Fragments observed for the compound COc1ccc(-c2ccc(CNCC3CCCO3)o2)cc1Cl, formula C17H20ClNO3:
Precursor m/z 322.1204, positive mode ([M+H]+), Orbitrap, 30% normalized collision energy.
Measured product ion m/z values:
221.036 100 C12H10ClO2+
249.032 31 C13H10ClO3+
266.058 26 C13H13ClNO3+
57.070 6 C4H9+
